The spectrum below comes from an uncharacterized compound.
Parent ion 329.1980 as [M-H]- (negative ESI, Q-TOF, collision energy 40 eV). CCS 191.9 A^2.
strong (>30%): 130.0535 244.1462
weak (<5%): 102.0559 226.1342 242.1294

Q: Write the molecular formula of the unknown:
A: C18H26N4O2
Q: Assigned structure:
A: CC(C)NC(=O)OCC1CCCCN1Cc1ccc2cn[nH]c2c1
